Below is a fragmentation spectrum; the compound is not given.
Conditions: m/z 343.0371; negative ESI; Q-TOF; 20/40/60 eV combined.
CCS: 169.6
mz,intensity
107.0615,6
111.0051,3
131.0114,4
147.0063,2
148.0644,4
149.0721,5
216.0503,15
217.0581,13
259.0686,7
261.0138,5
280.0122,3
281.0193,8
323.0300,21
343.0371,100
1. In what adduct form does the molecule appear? [M-H]-
2. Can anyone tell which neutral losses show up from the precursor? FH (hydrogen fluoride) to 323.0300
3. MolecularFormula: C14H11F3N2O3S
4. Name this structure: N-[3-(2,3,4-trifluorobenzenesulfonamido)phenyl]acetamide
5. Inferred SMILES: N(c1cccc(NC(C)=O)c1)S(=O)(=O)c1ccc(F)c(F)c1F
